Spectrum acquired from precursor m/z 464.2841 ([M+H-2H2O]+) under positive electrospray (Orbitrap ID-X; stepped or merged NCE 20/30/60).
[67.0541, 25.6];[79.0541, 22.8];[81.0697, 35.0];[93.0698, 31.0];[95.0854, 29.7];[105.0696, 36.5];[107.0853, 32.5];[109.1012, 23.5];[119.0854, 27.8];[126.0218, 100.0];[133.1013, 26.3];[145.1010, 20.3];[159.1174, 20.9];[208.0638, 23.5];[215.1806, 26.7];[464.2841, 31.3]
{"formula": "C26H45NO6S", "class": "Lipids and lipid-like molecules > Steroids and steroid derivatives > Bile acids, alcohols and derivatives", "np_class": "Terpenoids; Steroids; Cholane steroids", "name": "Taurodeoxycholic acid", "smiles": "CC(CCC(=O)NCCS(=O)(=O)O)C1CCC2C3CCC4CC(O)CCC4(C)C3CC(O)C12C"}
